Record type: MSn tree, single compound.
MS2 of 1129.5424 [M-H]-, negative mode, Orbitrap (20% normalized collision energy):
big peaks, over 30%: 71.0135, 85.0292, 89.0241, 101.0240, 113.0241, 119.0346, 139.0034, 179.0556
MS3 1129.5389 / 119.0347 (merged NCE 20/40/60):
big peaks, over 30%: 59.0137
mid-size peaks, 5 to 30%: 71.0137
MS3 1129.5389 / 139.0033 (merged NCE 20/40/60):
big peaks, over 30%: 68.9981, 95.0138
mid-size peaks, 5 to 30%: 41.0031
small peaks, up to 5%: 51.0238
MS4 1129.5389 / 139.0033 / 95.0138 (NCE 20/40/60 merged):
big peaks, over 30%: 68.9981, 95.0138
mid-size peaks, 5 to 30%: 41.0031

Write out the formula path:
C55H85O24-, minus C51H78O20 gives C4H7O4-
Question: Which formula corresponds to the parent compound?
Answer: C55H86O24
Question: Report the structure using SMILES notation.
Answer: CC=C(C)C(=O)OC1C(O)C2(COC(C)=O)C(O)CC3(C)C(=CCC4C5(C)CCC(OC6OC(C(=O)O)C(OC7OC(CO)C(O)C(O)C7O)C(O)C6OC6OC(CO)C(O)C(O)C6O)C(C)(CO)C5CCC43C)C2CC1(C)C
